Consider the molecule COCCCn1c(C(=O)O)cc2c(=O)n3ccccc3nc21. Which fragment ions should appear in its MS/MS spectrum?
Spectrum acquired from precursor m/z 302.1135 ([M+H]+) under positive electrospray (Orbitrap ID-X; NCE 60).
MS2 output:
mz <- c(71.0490, 96.0442, 185.0582, 198.0659, 198.1022, 212.0453, 230.0558)
intensity <- c(31, 81, 35, 66, 30, 100, 59)
ann <- c("C4H7O+", NA, "C10H7N3O+", "C11H8N3O+", "C12H12N3+", "C11H6N3O2+", "C11H8N3O3+")
